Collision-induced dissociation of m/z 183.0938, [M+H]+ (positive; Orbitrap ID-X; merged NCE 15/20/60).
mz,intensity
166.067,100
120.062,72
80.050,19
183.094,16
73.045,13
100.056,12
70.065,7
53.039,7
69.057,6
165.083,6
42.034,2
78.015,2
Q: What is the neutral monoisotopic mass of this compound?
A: 182.0867
Q: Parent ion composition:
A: C6H13F2N2O2+
Q: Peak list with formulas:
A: 166.067 C6H10F2NO2+, 120.062 C5H8F2N+, 100.056 C5H7FN+, 80.050 C5H6N+, 70.065 C4H8N+
Q: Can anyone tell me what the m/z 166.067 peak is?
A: C6H10F2NO2+
Q: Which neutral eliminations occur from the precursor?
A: H3N (ammonia) to 166.067
Q: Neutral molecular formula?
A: C6H12F2N2O2
Q: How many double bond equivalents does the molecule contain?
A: 1
Q: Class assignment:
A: Amino acids, peptides, and analogues
Q: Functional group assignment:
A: carboxylic acid, primary amine
Q: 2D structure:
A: NCCCC(N)(C(=O)O)C(F)F
Q: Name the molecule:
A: Eflornithine
